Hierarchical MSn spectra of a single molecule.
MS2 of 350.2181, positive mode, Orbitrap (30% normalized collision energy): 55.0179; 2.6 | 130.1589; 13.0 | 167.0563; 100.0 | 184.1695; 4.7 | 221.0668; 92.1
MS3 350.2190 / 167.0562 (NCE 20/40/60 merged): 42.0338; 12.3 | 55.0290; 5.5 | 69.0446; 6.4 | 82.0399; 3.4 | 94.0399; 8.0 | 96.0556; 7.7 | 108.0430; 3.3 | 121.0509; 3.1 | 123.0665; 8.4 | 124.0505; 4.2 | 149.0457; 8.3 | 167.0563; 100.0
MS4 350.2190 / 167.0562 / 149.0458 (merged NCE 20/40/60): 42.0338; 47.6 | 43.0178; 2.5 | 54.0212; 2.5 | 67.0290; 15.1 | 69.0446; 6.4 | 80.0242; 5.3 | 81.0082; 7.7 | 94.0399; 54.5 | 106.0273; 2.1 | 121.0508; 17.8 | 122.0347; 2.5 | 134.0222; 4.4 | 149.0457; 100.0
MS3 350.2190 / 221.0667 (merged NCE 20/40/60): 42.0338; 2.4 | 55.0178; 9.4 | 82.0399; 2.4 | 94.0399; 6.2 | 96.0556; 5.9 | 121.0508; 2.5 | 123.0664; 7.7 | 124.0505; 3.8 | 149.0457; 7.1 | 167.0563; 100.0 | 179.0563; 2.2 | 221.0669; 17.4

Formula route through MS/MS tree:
C17H28N5O3+, minus C11H21NO gives C6H7N4O2+, minus H2O gives C6H5N4O+
C17H28N5O3+, minus C8H19N gives C9H9N4O3+
Adduct	[M+H]+
Formula	C17H27N5O3
Smiles	CC(C)CN(CC(C)C)C(=O)CCn1c(=O)c2[nH]cnc2n(C)c1=O
